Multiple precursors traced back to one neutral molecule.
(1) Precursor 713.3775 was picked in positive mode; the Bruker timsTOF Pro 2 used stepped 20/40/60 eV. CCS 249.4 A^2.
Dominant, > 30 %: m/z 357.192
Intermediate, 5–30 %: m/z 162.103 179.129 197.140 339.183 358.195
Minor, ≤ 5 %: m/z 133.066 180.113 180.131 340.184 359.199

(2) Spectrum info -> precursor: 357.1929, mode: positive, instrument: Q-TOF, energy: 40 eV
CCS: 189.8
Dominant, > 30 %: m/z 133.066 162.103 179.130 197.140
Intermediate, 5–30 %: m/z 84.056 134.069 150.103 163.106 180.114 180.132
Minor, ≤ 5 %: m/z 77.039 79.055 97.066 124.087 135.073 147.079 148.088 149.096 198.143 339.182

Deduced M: 356.1851 from 713.3775 as [2M+H]+, 356.1856 from 357.1929 as [M+H]+.
{"formula": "C19H24N4O3", "fragments": "from the [2M+H]+ precursor, 357.192 C19H25N4O3+, 339.183 C19H23N4O2+, 197.140 C9H17N4O+, 179.129 C9H15N4+, 162.103 C9H12N3+", "smiles": "N(CC1CC(c2nncn2C)CC1O)C(=O)Cc1ccc2c(c1)CCO2"}
